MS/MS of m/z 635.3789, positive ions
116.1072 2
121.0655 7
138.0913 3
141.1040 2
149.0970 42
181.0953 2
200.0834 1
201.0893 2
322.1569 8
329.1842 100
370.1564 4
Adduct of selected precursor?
[2M+Na]+
Assigned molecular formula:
C17H26N2O3
Annotated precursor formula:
C34H52N4NaO6+
Interpreted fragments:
329.1842 C17H26N2NaO3+, 149.0970 C10H13O+, 138.0913 C8H12NO+, 121.0655 C8H9O+
In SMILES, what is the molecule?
CCOc1ccc(C(C)NC(=O)NCC2CCCC2O)cc1
Instrument:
Bruker timsTOF Pro 2
CE:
60 eV
CCS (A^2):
254.7
